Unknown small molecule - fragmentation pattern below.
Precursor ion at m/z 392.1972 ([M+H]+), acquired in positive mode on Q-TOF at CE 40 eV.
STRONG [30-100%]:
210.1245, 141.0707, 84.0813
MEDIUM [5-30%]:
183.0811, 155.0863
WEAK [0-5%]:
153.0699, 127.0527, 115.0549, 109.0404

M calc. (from [M+H]+): 392.1972 - 1.0073 = 391.1899 Da
Mass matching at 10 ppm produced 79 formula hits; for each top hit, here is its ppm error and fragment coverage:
C23H25N3O3 +0.8 ppm, 99%
C20H26FN3O4 -2.1 ppm, 99%
C18H26ClN7O +3.0 ppm, 99%
C17H26N7O2P +3.5 ppm, 99%
C16H22FN9O2 +4.8 ppm, 99%
Result: C23H25N3O3 (+0.8 ppm, RDBE 13). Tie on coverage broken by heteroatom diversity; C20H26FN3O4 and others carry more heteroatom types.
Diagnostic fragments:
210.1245 C10H16N3O2+, loss of C13H10O
183.0811 C13H11O+, loss of C10H15N3O2
155.0863 C12H11+, loss of C11H15N3O3
141.0707 C11H9+, loss of C12H17N3O3
109.0404 C5H5N2O+, loss of C18H21NO2
84.0813 C5H10N+, loss of C18H16N2O3; tetrahydropyridinium (piperidine type)
Bond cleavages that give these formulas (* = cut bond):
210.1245 *N1CCC(n2ncc(C(=O)O)c2C)CC1
183.0811 *C(=O)CCc1ccc2ccccc2c1
155.0863 *CCc1ccc2ccccc2c1
141.0707 *Cc1ccc2ccccc2c1
The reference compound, Cc1c(C(=O)O)cnn1C1CCN(C(=O)CCc2ccc3ccccc3c2)CC1, has the formula C23H25N3O3.
